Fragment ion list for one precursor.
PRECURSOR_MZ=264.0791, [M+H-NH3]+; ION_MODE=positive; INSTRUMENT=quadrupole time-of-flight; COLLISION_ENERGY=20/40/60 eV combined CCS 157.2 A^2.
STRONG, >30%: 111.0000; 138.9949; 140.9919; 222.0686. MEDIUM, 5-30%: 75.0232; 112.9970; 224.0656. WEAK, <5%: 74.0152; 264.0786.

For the [M+H-NH3]+ case the neutral comes to 264.0791 + 16.0193 = 280.0984 Da.
My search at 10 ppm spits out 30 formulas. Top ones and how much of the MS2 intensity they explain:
C7H17ClN8S -0.6 ppm, 58%
C10H18FN2O4P -1.6 ppm, 58%
C14H17ClN2O2 +1.8 ppm, 76%
C13H17N2O3P +2.5 ppm, 76%
C7H14ClFN8O +7.4 ppm, 76%
Although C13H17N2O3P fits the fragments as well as C14H17ClN2O2 does, the formula is C14H17ClN2O2 (+1.8 ppm, RDBE 7).
Which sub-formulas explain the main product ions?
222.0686 C12H13ClNO+, loss of C2H2O
138.9949 C7H4ClO+, loss of C7H11NO
111.0000 C6H4Cl+, loss of C8H11NO2
75.0232 C6H3+, loss of C8H12ClNO2
74.0152 C6H2+, loss of C8H13ClNO2
Substructure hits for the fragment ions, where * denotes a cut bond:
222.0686 *C1CCCCN1C(=O)c1cccc(Cl)c1
138.9949 *C(=O)c1cccc(Cl)c1
111.0000 *c1cccc(Cl)c1
75.0232 *c1cccc(*)c1
The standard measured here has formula C14H17ClN2O2 and structure NC(=O)CC1CCCCN1C(=O)c1cccc(Cl)c1.
